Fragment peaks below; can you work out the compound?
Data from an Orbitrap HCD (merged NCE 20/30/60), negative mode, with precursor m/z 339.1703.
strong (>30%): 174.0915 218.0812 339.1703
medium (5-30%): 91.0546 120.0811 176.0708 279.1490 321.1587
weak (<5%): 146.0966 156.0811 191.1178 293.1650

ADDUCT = [M-H]-
FORMULA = C20H24N2O3
SMILES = Cc1ccc(C)c(NC(=O)CC(NCCc2ccccc2)C(=O)O)c1
